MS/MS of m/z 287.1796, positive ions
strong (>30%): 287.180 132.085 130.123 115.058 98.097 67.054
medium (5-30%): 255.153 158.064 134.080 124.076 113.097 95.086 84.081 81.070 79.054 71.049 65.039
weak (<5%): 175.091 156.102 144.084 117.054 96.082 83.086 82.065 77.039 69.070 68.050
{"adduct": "[M+H]+", "candidate_formulas": "C14H26N2O2S (+2.9 ppm), C11H25ClF2N4 (-4.4 ppm), C15H27O3P (+8.9 ppm); 13 CHNOPSFCl formulas within 10 ppm", "formula": "C14H26N2O2S", "smiles": "COCCC1(CNC(=O)NC2CCCC2SC)CC1", "instrument": "Bruker timsTOF Pro 2", "collision_energy": "20/40/60 eV combined", "ccs": "167.5"}
